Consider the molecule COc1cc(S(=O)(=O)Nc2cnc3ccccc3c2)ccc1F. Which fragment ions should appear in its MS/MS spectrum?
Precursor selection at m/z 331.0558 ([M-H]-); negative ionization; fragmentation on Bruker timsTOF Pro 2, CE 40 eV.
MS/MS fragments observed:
110.018 0.072 <C6H3FO->, 141.046 0.037 <C9H5N2->, 143.062 0.228 <C9H7N2->, 197.065 0.119, 203.062 0.106, 225.060 0.347, 231.057 0.158, 251.063 1.000, 315.025 0.160 <C15H8FN2O3S->, 316.033 0.320 <C15H9FN2O3S->, 331.057 0.071 <C16H12FN2O3S->
Collision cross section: 173.2
